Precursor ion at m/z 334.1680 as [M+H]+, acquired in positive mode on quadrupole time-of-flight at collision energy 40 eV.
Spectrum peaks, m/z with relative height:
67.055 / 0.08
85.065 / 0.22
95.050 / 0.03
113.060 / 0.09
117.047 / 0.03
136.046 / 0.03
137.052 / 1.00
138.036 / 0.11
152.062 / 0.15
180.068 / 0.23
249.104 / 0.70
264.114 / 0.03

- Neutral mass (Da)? 333.1601
- Can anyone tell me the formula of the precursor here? C16H21FN5O2+
- Which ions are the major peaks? 180.068 C7H7FN5+; 138.036 C7H5FNO+; 85.065 C5H9O+
- Any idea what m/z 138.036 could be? C7H5FNO+
- Fragment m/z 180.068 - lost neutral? C9H14O2
- Top-ranked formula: C16H20FN5O2
- RDB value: 9
- Functional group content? amide, benzene ring, aryl fluoride
- Structure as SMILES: CC(C)n1nnnc1-c1ccc(NC(=O)C2CCCOC2)cc1F
